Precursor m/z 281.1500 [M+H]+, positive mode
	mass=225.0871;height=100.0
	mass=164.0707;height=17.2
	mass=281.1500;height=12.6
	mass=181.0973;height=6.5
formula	C14H20N2O4
fragments	225.0871 C10H13N2O4+; 181.0973 C9H13N2O2+; 164.0707 C9H10NO2+
rdbe	6
smiles	Cc1cc(CC(NC(=O)OC(C)(C)C)C(=O)O)ccn1
instrument	Orbitrap ID-X
collision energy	20% (normalized)
